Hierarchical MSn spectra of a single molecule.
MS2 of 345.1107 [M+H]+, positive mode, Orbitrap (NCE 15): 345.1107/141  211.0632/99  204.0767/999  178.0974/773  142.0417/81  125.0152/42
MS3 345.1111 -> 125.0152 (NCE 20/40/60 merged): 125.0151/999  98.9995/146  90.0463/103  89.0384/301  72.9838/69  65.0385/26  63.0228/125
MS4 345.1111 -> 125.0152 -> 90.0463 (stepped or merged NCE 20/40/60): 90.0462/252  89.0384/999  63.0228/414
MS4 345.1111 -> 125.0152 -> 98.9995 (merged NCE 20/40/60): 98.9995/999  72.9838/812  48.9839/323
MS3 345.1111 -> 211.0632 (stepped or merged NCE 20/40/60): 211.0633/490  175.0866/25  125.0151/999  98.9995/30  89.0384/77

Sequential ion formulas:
C17H18ClN4O2+ -(C10H12N4O2)-> C7H6Cl+ -(Cl)-> C7H6+
C17H18ClN4O2+ -(C10H12N4O2)-> C7H6Cl+ -(C2H2)-> C5H4Cl+
C17H18ClN4O2+ -(C7H6N2O)-> C10H12ClN2O+
So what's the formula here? C17H17ClN4O2. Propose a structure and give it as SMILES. C(NC(=O)NCCn1cc(-c2ccoc2)cn1)c1ccc(Cl)cc1.
